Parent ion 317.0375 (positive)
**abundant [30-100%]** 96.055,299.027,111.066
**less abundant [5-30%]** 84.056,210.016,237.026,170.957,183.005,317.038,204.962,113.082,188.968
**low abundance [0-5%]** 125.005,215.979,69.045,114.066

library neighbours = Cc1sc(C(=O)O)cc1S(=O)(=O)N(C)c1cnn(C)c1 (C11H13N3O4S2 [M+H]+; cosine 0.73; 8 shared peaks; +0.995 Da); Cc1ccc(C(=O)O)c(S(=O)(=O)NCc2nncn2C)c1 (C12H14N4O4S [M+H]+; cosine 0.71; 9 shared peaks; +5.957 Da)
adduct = [M+H]+
formula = C10H12N4O4S2
smiles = Cc1csc(C(=O)O)c1S(=O)(=O)NCc1nncn1C
instrument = Orbitrap ID-X
collision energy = NCE 30
